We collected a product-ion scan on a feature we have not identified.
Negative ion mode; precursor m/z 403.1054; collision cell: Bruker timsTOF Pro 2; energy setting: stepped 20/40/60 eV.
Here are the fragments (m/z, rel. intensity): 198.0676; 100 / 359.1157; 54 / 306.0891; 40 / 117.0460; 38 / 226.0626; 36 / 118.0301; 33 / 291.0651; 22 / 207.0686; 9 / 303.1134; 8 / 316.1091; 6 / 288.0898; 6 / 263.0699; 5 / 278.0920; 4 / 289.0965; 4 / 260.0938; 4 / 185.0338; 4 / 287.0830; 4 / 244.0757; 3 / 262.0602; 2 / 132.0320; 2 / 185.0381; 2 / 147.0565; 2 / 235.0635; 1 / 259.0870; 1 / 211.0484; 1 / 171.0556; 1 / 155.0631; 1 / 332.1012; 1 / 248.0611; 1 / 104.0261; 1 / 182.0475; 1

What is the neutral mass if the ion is [M-H]-? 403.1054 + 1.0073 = 404.1127 Da.
Against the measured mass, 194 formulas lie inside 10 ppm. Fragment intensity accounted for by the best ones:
C14H16N10O3S -0.2 ppm, 100%
C14H22ClN6O4P -0.5 ppm, 100%
C16H19F3N4O3S -0.8 ppm, 100%
C12H18FN8O5P +1.2 ppm, 100%
C21H16N4O5 +1.5 ppm, 100%
Parsimony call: C21H16N4O5 (+1.5 ppm, RDBE 16) beats C14H16N10O3S, which covers the fragments equally but needs more heteroatom kinds.
Consistent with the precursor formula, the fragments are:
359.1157 C20H15N4O3-, loss of carbon dioxide (CO2)
316.1091 C19H14N3O2-, loss of C2HNO3
306.0891 C17H12N3O3-, loss of C4H3NO2
278.0920 C16H12N3O2-, loss of C5H3NO3
226.0626 C12H8N3O2-, loss of C9H7NO3
207.0686 C12H7N4-, loss of C9H8O5
118.0301 C7H4NO-, loss of C14H11N3O4
Formula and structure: C21H16N4O5; COc1ccc(-c2nn3c(nc2=O)-c2ccccc2N2C(=O)CCC23C(=O)O)cc1
